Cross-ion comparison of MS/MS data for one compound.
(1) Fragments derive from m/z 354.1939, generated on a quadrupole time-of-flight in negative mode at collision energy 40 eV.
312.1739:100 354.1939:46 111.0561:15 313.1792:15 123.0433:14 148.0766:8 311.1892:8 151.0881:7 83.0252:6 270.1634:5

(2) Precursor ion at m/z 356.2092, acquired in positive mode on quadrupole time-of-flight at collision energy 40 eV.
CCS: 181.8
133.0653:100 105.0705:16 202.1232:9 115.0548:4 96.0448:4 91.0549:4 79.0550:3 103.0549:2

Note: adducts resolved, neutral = 355.2012 from 354.1939 as [M-H]-; 355.2019 from 356.2092 as [M+H]+.
formula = C19H25N5O2
fragments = from the [M+H]+ precursor, 202.1232 C13H16NO+; 133.0653 C9H9O+; 115.0548 C9H7+; 105.0705 C8H9+; 96.0448 C5H6NO+
smiles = CCc1ccccc1C(=O)N1CCC(N(C)Cc2cc(=O)[nH]c(N)n2)C1
name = 2-amino-6-({[1-(2-ethylbenzoyl)pyrrolidin-3-yl](methyl)amino}methyl)-3,4-dihydropyrimidin-4-one
